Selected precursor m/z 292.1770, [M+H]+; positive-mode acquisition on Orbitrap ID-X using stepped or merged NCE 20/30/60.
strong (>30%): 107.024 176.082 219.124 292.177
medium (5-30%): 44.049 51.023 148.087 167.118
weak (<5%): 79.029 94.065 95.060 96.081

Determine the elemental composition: C14H21N5O2. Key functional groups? amide; tertiary amine; piperidine. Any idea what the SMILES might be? C1(NC(=O)c2ccnnc2)CCN(CC(=O)N(C)C)CC1.
